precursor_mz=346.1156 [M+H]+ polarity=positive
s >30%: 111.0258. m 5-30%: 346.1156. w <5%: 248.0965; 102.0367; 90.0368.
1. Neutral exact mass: 345.1082
2. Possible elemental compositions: C16H19N5S2 (+0.4 ppm), C16H11N9O (-1.0 ppm), C10H16ClF4N7 (-2.5 ppm), C20H18ClF2N (-3.7 ppm), C9H17F2N5O7 (-3.7 ppm); 36 CHNOPSFCl formulas within 5 ppm
3. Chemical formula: C16H19N5S2
4. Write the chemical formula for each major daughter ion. 111.0258 C6H7S+; 90.0368 C3H8NS+
5. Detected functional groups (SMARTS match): secondary amine; thioether; benzene ring; thiophene
6. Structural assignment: n1(-c2ccccc2)nnnc1SCCCNCc1sccc1C
7. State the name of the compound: N-[(3-methylthiophen-2-yl)methyl]-3-[(1-phenyl-1H-tetrazol-5-yl)sulfanyl]propan-1-amine
8. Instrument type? Orbitrap ID-X
9. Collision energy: 15% (normalized)
